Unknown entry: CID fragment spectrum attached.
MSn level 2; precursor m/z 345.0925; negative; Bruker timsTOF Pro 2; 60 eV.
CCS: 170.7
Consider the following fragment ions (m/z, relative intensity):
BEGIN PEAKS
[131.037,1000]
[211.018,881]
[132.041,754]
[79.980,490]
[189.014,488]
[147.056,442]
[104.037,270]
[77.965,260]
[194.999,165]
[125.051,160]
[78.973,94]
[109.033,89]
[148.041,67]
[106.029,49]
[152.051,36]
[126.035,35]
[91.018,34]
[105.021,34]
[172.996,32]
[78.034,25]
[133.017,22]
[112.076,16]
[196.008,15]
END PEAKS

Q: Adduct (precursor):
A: [M-H]-
Q: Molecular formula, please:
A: C14H19FN2O5S
Q: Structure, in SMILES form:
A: CC(=O)Nc1cc(S(=O)(=O)NC(C)(C)CCC(=O)O)ccc1F
